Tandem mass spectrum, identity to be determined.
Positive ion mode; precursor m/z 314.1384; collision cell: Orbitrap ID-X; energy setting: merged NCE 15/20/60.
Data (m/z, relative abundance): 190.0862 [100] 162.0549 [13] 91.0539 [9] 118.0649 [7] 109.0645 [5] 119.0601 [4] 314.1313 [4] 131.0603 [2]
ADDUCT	[M+H]+
NEUTRAL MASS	313.1314
PRECURSOR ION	C18H20NO4+
FORMULA	C18H19NO4
GROUPS	methoxy; benzene ring
SMILES	COc1ccccc1OCCCn1c(=O)oc2ccc(C)cc21
